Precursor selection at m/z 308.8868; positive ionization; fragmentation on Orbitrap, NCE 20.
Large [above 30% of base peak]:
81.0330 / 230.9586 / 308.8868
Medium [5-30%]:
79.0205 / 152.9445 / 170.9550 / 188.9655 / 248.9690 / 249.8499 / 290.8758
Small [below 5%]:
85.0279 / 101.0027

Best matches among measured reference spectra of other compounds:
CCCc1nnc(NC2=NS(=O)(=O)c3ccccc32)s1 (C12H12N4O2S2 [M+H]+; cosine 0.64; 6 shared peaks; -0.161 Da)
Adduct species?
[M+H]+
Molecular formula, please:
C7H6Br2N2O2
Precursor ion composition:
C7H7Br2N2O2+
Identify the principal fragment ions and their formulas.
290.8758 C7H5Br2N2O+, 249.8499 C5H2Br2NO+, 188.9655 C5H6BrN2O+, 170.9550 C5H4BrN2+
Pathway/superclass/class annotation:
Alkaloids > Histidine alkaloids
What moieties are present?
lactam, alcohol, aryl bromide
SMILES:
O=C1NCC(O)n2c1cc(Br)c2Br
Give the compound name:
6,7-dibromo-4-hydroxy-1H,2H,3H,4H-pyrrolo[1,2-a]pyrazin-1-one
Most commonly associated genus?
Agelas
